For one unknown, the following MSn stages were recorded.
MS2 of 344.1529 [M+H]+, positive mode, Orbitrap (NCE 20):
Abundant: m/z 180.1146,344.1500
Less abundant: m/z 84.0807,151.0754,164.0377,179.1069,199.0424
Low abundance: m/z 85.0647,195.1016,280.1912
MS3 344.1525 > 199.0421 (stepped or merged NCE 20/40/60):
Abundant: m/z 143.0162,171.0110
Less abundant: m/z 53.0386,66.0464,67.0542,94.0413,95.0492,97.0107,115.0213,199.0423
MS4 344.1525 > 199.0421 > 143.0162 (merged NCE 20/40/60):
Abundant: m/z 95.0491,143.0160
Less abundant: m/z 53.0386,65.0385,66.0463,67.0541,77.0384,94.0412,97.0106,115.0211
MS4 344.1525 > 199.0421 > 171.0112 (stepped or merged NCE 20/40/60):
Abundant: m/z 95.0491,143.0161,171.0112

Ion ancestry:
C16H26NO5S+ -(C7H15NO2)-> C9H11O3S+ -(C3H4O)-> C6H7O2S+
C16H26NO5S+ -(C7H15NO2)-> C9H11O3S+ -(C2H4)-> C7H7O3S+
Write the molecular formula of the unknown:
C16H25NO5S
Structure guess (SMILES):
CCOc1cc(S(=O)(=O)NCC2CCCO2)c(OCC)cc1C
